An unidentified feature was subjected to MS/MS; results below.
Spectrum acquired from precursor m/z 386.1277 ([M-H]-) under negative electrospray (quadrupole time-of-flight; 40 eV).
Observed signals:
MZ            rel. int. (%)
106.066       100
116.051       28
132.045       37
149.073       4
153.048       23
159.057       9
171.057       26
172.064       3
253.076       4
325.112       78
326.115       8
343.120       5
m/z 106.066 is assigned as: C7H8N-. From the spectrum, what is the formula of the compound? C20H22ClN3O3. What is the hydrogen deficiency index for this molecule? 11. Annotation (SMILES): CC(C)(CNC(=O)C(=O)Nc1ccccc1CC(N)=O)c1cccc(Cl)c1.
